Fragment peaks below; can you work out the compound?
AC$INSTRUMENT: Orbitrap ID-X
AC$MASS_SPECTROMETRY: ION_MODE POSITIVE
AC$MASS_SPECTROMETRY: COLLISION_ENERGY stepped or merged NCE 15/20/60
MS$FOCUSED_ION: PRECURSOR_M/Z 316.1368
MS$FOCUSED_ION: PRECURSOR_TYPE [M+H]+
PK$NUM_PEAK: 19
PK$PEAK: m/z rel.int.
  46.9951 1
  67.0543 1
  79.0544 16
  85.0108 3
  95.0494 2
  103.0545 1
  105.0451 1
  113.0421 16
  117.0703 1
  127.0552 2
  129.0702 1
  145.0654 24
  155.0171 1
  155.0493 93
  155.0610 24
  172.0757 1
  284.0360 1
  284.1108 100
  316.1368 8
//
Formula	C18H21NO2S
Smiles	COC1(CNC(=O)c2cccc3ccccc23)CCSCC1
Name	N-((4-methoxytetrahydro-2H-thiopyran-4-yl)methyl)-1-naphthamide
